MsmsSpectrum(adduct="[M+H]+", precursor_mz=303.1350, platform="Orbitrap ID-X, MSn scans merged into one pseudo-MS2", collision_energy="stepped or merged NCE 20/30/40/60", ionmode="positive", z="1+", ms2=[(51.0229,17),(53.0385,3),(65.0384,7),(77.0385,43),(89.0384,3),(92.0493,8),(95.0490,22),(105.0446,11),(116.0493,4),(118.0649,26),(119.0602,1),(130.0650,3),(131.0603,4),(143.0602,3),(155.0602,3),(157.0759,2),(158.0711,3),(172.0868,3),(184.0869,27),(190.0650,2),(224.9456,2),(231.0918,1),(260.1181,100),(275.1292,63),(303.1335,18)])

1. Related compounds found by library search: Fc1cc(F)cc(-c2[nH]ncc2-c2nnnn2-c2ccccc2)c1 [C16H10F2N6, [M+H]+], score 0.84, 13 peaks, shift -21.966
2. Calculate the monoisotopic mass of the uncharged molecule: 302.1280
3. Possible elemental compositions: C11H21F3N2O2S (+0.5 ppm), C17H14N6 (-0.9 ppm), C14H23O5P (-1.9 ppm), C10H20F2N2O6 (-4.0 ppm); 20 CHNOPSFCl formulas within 5 ppm
4. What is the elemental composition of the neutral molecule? C17H14N6
5. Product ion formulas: 77.0385 C6H5+
6. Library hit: 5-(5-methyl-1-phenyl-1H-pyrazol-4-yl)-1-phenyl-1H-tetraazole
7. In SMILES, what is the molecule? Cc1c(-c2nnnn2-c2ccccc2)cnn1-c1ccccc1
